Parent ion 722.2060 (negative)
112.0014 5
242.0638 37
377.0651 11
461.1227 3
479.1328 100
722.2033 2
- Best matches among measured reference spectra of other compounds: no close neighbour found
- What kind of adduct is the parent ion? [M-H]-
- Formula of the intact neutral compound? C34H36F3NO13
- Interpreted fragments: 112.0014 C2HF3NO-
- Class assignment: Phenylpropanoids and polyketides / Anthracyclines
- What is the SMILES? CCCCC(=O)OCC(=O)C1(O)Cc2c(O)c3c(c(O)c2C(OC2CC(NC(=O)C(F)(F)F)C(O)C(C)O2)C1)C(=O)c1c(OC)cccc1C3=O
- Assigned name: Valrubicin
- MS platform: Orbitrap ID-X
- Energy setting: NCE 15%
